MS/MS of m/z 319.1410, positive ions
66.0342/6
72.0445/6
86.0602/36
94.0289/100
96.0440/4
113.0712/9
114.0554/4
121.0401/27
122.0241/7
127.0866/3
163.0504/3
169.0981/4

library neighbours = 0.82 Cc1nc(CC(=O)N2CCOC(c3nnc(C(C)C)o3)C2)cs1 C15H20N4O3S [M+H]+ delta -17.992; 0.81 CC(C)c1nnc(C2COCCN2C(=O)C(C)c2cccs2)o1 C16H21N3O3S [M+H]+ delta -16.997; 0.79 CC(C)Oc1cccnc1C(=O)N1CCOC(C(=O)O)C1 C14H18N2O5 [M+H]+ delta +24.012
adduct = [M+H]+
candidate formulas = C8H24ClN6O3P (+0.4 ppm), C15H18N4O4 (+2.9 ppm), C15H18F4N2O (-5.7 ppm); 44 CHNOPSFCl formulas within 10 ppm
formula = C15H18N4O4
precursor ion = C15H19N4O4+
smiles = c1(C(=O)N2CCOC(c3nnc(C(C)C)o3)C2)ncccc1O
instrument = Bruker timsTOF Pro 2
collision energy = 60 eV
ccs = 172.0
